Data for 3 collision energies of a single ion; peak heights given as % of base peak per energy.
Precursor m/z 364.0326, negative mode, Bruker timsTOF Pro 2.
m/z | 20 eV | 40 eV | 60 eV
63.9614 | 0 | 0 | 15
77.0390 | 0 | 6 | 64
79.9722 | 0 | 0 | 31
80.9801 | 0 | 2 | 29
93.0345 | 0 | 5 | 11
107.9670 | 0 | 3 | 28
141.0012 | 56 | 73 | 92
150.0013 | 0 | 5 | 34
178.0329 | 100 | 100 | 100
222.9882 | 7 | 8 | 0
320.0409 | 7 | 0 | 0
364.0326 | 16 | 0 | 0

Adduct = [M-H]-
Formula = C16H15NO5S2
Smiles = O=C(O)C1CCCN1C(=O)c1ccc(S(=O)(=O)c2ccccc2)s1
